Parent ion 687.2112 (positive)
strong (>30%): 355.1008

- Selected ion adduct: [2M+Na]+
- Which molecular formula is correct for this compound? C16H17FN4OS
- Best-matching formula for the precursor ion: C32H34F2N8NaO2S2+
- Instrument: Bruker timsTOF Pro 2
- Energy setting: 60 eV
- Collision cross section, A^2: 267.4
